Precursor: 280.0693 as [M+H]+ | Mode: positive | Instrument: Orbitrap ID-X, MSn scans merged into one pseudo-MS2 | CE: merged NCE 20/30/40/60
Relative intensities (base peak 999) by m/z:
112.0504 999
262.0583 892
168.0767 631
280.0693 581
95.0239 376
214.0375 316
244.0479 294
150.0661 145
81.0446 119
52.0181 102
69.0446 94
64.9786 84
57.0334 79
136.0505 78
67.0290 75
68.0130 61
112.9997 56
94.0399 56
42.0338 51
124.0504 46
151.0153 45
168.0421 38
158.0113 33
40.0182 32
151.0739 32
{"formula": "C8H14N3O6P", "smiles": "Nc1ccn(CC(CO)OCP(=O)(O)O)c(=O)n1", "name": "Cidofovir"}
